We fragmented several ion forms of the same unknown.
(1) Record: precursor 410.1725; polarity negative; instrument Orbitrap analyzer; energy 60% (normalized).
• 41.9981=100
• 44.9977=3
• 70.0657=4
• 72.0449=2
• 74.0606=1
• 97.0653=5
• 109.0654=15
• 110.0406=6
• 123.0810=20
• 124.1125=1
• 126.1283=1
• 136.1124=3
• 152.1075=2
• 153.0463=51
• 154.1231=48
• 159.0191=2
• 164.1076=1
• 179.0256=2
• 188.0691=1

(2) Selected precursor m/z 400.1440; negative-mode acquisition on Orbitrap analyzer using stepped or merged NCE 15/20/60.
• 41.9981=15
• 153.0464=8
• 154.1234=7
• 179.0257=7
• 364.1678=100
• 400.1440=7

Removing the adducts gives 365.1743 from 410.1725 as [M+HCOO]-, 365.1746 from 400.1440 as [M+Cl]-.
1. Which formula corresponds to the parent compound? C18H24FN3O4
2. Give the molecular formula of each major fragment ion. from the [M+Cl]- precursor, 364.1678 C18H23FN3O4-; 179.0257 C8H4FN2O2-; 154.1234 C9H16NO-; 41.9981 CNO-
3. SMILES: NC(=O)c1cc(NC(=O)N2CCOCC2C2CCCCC2O)ccc1F
